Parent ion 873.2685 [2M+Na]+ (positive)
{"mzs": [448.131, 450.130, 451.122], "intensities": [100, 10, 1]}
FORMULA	C22H23N3O4S
INSTRUMENT	Bruker timsTOF Pro 2
COLLISION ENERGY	stepped 20/40/60 eV
CCS	282.4
